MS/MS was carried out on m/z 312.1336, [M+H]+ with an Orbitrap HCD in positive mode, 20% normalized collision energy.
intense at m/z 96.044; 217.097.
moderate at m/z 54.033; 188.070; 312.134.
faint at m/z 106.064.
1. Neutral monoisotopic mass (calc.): 311.1270
2. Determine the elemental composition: C17H17N3O3
